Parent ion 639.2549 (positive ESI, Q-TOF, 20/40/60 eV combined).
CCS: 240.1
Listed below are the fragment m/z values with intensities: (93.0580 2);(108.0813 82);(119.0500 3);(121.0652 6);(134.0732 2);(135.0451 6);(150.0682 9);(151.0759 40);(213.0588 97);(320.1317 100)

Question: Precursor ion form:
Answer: [2M+H]+
Question: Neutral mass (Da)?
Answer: 319.1242
Question: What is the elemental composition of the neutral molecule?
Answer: C17H21NO3S
Question: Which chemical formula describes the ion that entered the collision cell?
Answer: C34H43N2O6S2+
Question: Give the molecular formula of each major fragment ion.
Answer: 320.1317 C17H22NO3S+; 213.0588 C10H13O3S+; 108.0813 C7H10N+
Question: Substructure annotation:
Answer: sulfone; methoxy; aniline nitrogen; benzene ring
Question: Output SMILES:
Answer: COc1cc(C(C)Nc2cccc(C)c2)ccc1S(C)(=O)=O
